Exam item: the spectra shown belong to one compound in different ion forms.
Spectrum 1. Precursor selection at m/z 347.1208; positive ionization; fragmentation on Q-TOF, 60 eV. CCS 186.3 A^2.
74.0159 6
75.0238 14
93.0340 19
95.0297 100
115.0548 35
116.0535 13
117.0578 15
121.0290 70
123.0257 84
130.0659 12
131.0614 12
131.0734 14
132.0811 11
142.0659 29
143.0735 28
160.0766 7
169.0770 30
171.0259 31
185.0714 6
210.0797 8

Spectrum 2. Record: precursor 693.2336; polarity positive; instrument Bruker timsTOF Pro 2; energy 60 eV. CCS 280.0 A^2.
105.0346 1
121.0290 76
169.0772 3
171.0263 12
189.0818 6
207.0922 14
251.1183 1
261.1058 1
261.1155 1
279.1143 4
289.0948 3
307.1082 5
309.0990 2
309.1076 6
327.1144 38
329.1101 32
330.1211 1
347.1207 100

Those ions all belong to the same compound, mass 346.1135 from 347.1208 as [M+H]+; 346.1132 from 693.2336 as [2M+H]+.
FORMULA: C18H16F2N2O3
FRAGMENTS: from the [M+H]+ precursor, 171.0259 C8H5F2O2+; 143.0735 C10H9N+; 142.0659 C7H9FNO+; 121.0290 C7H5O2+; 95.0297 C6H4F+
SMILES: O=C1CCCc2cc(NC(=O)c3ccccc3OC(F)F)ccc2N1
